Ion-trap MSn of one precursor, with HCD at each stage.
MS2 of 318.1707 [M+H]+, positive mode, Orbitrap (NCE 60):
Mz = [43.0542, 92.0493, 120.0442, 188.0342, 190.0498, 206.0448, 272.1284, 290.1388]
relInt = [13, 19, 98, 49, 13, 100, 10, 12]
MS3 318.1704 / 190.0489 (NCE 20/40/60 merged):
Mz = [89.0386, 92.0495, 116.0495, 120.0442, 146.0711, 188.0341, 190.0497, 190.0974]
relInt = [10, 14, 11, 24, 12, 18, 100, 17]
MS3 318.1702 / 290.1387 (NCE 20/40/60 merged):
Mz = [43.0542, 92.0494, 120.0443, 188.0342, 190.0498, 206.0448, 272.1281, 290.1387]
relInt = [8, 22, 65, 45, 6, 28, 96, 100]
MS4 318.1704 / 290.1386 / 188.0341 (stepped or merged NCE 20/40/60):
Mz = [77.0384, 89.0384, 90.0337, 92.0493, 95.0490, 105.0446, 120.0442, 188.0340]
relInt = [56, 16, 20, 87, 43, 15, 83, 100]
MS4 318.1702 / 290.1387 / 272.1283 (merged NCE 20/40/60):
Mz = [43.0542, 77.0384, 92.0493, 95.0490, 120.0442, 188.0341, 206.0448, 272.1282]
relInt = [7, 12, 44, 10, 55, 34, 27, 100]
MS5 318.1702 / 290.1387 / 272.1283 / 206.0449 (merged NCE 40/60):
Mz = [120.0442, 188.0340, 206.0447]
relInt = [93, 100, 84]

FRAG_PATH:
C18H24NO4+, minus C8H16O gives C10H8NO3+
C18H24NO4+, minus C2H4 gives C16H20NO4+, minus C6H14O gives C10H6NO3+
C18H24NO4+, minus C2H4 gives C16H20NO4+, minus H2O gives C16H18NO3+
What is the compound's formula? C18H23NO4. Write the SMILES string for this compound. c1cccc2c(O)c(C(=O)OCC)c(=O)n(CCCCCC)c12.
